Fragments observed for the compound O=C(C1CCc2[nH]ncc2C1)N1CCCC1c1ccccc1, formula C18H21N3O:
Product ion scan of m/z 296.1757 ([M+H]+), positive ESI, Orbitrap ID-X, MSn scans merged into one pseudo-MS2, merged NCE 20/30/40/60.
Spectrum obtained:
+++ (over 30%): 91.054 [C7H7+] / 121.076 [C7H9N2+] / 131.086 [C10H11+] / 148.112 [C10H14N+] / 296.176 [C18H22N3O+]. ++ (5 to 30%): 65.039 [C5H5+] / 94.065 [C6H8N+] / 149.071 [C8H9N2O+].
